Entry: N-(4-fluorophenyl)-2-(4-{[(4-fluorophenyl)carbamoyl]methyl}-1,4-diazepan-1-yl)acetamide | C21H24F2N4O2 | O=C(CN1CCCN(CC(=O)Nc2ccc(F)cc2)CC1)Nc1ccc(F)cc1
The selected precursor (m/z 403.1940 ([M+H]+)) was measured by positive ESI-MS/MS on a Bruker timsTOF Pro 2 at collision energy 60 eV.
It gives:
Mid-size peaks, 5-30%: 70.065 [C4H8N+] 72.044 [C3H6NO+] 80.049 [C5H6N+] 83.061 [C4H7N2+] 84.081 [C5H10N+] 85.076 [C4H9N2+] 94.065 [C6H8N+] 96.081 [C6H10N+] 97.076 [C5H9N2+] 98.060 [C5H8NO+] 111.092 [C6H11N2+] 122.041 125.108 [C7H13N2+] 138.071 150.035 [C8H5FNO+] 150.071 221.108 [C12H14FN2O+]. Big peaks, >30%: 82.065 [C5H8N+] 112.100 [C6H12N2+] 124.056 [C7H7FN+].
Collision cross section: 199.4
